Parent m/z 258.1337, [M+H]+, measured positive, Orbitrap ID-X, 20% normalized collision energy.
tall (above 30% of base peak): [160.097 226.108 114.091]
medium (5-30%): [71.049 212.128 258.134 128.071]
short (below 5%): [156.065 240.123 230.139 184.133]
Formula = C12H19NO5
Smiles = COCC1(C(=O)O)CCCN1C(=O)C1CCCO1
